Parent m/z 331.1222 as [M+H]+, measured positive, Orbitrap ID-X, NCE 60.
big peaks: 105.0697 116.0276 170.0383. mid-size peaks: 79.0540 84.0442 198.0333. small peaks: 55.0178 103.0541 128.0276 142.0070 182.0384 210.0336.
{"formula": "C16H18N4O2S", "smiles": "Cc1nnc(NC(=O)C2CC(=O)N(C(C)c3ccccc3)C2)s1"}
